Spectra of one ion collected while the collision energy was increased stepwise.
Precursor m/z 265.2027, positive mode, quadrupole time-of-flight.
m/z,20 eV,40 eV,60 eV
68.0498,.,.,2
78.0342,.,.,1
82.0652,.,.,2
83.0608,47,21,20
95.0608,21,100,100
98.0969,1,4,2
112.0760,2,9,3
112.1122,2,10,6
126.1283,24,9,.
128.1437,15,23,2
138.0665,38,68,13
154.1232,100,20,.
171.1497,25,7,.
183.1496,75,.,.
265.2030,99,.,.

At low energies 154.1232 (C9H16NO+) dominates the spectrum; 95.0608 (C5H7N2+) does so at high energies.
In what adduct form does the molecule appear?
[M+H]+
Which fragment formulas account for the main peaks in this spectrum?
183.1496 C10H19N2O+; 171.1497 C9H19N2O+; 154.1232 C9H16NO+; 138.0665 C6H8N3O+; 128.1437 C8H18N+; 126.1283 C8H16N+; 95.0608 C5H7N2+; 83.0608 C4H7N2+
Formula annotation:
C14H24N4O
Title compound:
N-[(3-methyl-1H-pyrazol-4-yl)methyl]-4-(propan-2-yl)piperidine-1-carboxamide
Annotated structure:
Cc1n[nH]cc1CNC(=O)N1CCC(C(C)C)CC1
